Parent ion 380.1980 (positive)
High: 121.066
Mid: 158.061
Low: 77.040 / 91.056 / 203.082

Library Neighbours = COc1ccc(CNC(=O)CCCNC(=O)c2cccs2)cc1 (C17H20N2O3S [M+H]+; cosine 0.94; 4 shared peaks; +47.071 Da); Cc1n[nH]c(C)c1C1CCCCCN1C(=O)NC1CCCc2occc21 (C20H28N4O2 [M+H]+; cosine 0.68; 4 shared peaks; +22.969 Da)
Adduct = [M+H]+
Neutral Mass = 379.1896
Candidate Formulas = C21H30ClNO3 (-1.8 ppm), C22H25N3O3 (+3.0 ppm), C10H25F4N9S (+4.6 ppm), C22H28ClF2N (+7.6 ppm), C16H30ClN3O5 (+8.8 ppm); 55 CHNOPSFCl formulas within 10 ppm
Formula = C22H25N3O3
Fragments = 158.061 C10H8NO+, 121.066 C8H9O+
Diagnostic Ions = 121.066 = methoxybenzyl; 91.056 = benzyl/tropylium; 77.040 = phenyl
Smiles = COc1ccc(CN(C(=O)c2ccc3c(c2)CCC(N)C(=O)N3)C2CC2)cc1
Instrument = Bruker timsTOF Pro 2
Collision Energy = 40 eV
Ccs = 188.0
